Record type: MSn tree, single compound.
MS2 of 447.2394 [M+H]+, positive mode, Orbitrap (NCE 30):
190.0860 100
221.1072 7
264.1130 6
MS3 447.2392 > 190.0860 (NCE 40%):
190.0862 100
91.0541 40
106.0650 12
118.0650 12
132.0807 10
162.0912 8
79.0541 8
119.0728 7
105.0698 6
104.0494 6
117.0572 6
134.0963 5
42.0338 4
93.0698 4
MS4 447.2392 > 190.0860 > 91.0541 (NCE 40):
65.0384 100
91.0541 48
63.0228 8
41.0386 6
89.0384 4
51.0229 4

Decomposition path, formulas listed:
C26H31N4O3+ -(C15H19N3O)-> C11H12NO2+
- So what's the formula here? C26H30N4O3
- SMILES: Cc1nc2ccccc2c(=O)n1CC1CCN(C(=O)c2ccc(N3CCOCC3)cc2)CC1
